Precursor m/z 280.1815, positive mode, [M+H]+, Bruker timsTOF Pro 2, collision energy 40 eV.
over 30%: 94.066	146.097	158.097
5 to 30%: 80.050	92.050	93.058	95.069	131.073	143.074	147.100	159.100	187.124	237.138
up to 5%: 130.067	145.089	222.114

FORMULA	C18H21N3
SMILES	c1(CN(C)Cc2cccnc2)cc2c(C)c(C)ccc2[nH]1
